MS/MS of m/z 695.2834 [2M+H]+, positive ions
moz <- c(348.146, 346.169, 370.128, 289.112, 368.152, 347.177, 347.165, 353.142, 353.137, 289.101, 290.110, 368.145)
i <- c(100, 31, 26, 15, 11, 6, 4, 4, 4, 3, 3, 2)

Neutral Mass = 347.1382
Formula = C19H17N5O2
Fragments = 348.146 C19H18N5O2+
Instrument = Bruker timsTOF Pro 2
Collision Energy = 40 eV
Ccs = 268.8
